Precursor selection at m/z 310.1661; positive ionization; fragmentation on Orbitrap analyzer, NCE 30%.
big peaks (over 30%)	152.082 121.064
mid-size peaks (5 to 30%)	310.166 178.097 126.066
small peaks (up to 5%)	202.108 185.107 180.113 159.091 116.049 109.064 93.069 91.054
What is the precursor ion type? [M+H]+
Candidate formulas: C17H19N5O (-0.4 ppm), C9H21ClFN9 (-1.4 ppm), C9H23N7O3S (+1.7 ppm), C14H28FNOS2 (-2.6 ppm), C14H25F2NO2S (+4.6 ppm); 11 CHNOPSFCl formulas within 5 ppm
Write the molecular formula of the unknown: C17H19N5O
Which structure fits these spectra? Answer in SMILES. COc1ccnc(N2CCN(Cc3ccc(C#N)cc3)CC2)n1
Which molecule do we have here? 4-{[4-(4-methoxypyrimidin-2-yl)piperazin-1-yl]methyl}benzonitrile
